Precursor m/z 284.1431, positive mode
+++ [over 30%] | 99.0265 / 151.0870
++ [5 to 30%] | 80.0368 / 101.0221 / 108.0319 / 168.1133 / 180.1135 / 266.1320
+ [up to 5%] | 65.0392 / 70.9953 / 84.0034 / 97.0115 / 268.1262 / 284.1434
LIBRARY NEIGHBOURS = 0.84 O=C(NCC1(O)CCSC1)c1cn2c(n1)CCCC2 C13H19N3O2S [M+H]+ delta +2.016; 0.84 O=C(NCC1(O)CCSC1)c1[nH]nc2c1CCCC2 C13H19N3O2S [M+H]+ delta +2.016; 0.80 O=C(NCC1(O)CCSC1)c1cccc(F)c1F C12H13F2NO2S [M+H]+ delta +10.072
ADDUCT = [M+H]+
CANDIDATE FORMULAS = C11H15F2N7 (+0.4 ppm), C13H21N3O2S (+1.3 ppm), C14H22NO3P (+7.4 ppm), C10H23Cl2N5 (+9.8 ppm), C11H20F3N3S (+10.0 ppm); 21 CHNOPSFCl formulas within 10 ppm
FORMULA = C13H21N3O2S
SMILES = CC(C)Cc1cc(C(=O)NCC2(O)CCSC2)[nH]n1
INSTRUMENT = Bruker timsTOF Pro 2
COLLISION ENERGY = stepped 20/40/60 eV
CCS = 170.4
